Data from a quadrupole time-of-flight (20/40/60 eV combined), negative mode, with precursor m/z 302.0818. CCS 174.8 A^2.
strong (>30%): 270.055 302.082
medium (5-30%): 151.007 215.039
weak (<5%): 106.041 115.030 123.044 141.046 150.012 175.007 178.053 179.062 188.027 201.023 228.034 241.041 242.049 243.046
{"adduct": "[M-H]-", "formula": "C14H14ClN5O", "rdbe": "10", "groups": "methoxy; aniline nitrogen; nitrile; benzene ring; pyrrolidine; aryl chloride", "smiles": "COC1CN(c2ccc(C#N)c(Cl)c2)CC1c1c[nH]nn1"}
